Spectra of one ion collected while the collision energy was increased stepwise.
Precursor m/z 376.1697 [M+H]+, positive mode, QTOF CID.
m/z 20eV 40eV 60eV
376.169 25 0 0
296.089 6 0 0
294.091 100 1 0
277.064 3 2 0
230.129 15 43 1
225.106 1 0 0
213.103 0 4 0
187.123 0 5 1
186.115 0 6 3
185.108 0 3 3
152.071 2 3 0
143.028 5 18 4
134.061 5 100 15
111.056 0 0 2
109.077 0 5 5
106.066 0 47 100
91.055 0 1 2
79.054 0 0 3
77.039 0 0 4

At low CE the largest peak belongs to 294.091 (C13H16N3O3S+); by high CE, 106.066 (C7H8N+) is largest.
1. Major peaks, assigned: 294.091 C13H16N3O3S+, 143.028 C5H7N2OS+, 134.061 C8H8NO+, 106.066 C7H8N+
2. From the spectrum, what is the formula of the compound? C19H25N3O3S
3. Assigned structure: Cc1nc(S(=O)(=O)Cc2ccc(C(N)=O)cc2)n(C2CCCCC2)c1C
4. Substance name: 4-{[(1-cyclohexyl-4,5-dimethyl-1H-imidazol-2-yl)sulfonyl]methyl}benzamide
